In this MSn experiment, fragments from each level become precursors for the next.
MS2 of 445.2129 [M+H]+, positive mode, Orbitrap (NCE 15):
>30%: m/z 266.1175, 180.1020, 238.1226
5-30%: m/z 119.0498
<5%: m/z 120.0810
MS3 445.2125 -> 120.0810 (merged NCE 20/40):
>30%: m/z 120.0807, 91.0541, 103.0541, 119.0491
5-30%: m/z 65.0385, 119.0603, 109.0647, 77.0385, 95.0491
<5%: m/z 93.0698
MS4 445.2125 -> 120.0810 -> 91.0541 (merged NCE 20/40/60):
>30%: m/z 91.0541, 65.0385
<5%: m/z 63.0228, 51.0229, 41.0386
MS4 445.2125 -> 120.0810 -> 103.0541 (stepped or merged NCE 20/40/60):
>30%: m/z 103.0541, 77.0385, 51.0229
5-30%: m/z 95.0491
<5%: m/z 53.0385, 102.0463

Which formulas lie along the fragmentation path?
C27H29N2O4+ -(C19H19NO4)-> C8H10N+ -(CH3N)-> C7H7+
C27H29N2O4+ -(C19H19NO4)-> C8H10N+ -(H3N)-> C8H7+
formula: C27H28N2O4
smiles: COC(=O)C(Cc1ccccc1)NC(=O)C(Cc1ccccc1)NC(=O)c1ccc(C)cc1
